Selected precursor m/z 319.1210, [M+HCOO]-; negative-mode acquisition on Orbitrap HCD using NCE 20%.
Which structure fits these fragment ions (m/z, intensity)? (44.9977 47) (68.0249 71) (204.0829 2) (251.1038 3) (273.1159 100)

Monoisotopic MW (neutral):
274.1230
Formulas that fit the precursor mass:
C14H15FN4O (-0.7 ppm), C14H23FS2 (+1.0 ppm), C6H17ClF2N8 (-1.7 ppm), C13H19FO5 (+4.2 ppm), C11H16F2N4O2 (-4.9 ppm); 12 CHNOPSFCl formulas within 5 ppm
Determine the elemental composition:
C14H15FN4O
Please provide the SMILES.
Cc1cc(C(=O)NC2CC(n3cncn3)C2)ccc1F
